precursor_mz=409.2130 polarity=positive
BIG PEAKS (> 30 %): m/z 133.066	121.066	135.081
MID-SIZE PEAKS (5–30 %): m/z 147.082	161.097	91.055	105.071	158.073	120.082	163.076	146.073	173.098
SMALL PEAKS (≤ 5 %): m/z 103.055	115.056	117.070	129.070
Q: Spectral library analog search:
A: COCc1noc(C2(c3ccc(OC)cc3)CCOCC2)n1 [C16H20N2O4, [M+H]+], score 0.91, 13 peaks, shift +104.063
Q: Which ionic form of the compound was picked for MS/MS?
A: [M+H]+
Q: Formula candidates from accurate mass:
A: C24H28N2O4 (+2.0 ppm), C19H34FO6P (-4.9 ppm), C17H30F6N2S (+5.7 ppm); 94 CHNOPSFCl formulas within 10 ppm
Q: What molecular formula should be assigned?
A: C24H28N2O4
Q: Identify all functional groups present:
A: amide, lactam, methoxy, benzene ring
Q: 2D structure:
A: COc1ccc(C2(C(=O)NC3CCN(c4ccc(C)cc4)C3=O)CCOCC2)cc1
Q: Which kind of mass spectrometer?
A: Bruker timsTOF Pro 2
Q: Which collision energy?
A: 60 eV
Q: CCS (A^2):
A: 206.2
